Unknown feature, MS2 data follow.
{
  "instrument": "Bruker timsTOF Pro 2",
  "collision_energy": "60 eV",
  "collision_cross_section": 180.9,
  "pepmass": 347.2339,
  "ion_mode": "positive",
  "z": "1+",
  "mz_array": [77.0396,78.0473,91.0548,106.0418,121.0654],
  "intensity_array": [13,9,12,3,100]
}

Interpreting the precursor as [M+H]+ gives M = 347.2339 - 1.0073, i.e. 346.2266 Da.
20 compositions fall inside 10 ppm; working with C20H30N2O3 (+2.8 ppm; RDBE 7).
Fragment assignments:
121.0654 C8H9O+, loss of C12H22N2O2; methoxybenzyl
91.0548 C7H7+, loss of C13H24N2O3; benzyl/tropylium
78.0473 C6H6+, loss of C14H25N2O3
77.0396 C6H5+, loss of C14H26N2O3; phenyl
So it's O(C)c1ccc(CN2CCCN(C(=O)C3(COC)CCC3)CC2)cc1, which fits C20H30N2O3.
